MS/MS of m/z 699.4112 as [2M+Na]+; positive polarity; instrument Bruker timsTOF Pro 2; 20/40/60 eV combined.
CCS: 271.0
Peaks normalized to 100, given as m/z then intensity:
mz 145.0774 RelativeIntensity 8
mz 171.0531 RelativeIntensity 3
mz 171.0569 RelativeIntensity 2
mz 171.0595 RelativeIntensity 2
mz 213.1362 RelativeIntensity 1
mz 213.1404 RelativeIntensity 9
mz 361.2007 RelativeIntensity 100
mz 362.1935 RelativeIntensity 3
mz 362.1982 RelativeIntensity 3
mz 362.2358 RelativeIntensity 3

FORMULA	C20H26N4O
SMILES	O=C(NCCc1ccccn1)NCc1ccccc1N1CCCCC1
